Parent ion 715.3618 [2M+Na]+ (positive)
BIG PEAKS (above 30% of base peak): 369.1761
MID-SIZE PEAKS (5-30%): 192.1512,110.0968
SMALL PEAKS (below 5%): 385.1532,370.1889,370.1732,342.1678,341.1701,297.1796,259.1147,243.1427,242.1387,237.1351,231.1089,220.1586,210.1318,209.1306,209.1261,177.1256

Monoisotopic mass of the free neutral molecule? 346.1866. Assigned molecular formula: C15H22N8O2. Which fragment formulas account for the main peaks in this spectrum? 369.1761 C15H22N8NaO2+, 110.0968 C7H12N+. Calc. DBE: 9. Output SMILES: COC(=O)c1cn(C2CCCN(C(C)c3nnnn3C3CC3)C2)nn1. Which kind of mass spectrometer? Bruker timsTOF Pro 2. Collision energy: 40 eV. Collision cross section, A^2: 239.7.
